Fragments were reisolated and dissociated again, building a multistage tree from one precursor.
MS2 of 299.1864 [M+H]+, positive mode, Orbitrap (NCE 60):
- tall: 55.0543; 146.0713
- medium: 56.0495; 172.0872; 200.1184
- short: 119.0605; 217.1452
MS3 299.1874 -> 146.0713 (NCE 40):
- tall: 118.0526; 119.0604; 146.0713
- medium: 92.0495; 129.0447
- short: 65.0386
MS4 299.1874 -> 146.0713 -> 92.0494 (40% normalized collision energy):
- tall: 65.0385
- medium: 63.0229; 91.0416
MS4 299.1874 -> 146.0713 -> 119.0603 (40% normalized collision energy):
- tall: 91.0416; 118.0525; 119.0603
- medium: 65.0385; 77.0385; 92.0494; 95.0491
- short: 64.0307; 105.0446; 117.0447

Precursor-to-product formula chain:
C17H23N4O+ -(C9H15NO)-> C8H8N3+ -(C2H2N2)-> C6H6N+
C17H23N4O+ -(C9H15NO)-> C8H8N3+ -(CHN)-> C7H7N2+
- Write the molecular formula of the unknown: C17H22N4O
- Structure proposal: O=C(NC1CCN(c2nc3ccccc3[nH]2)CC1)C1CCC1
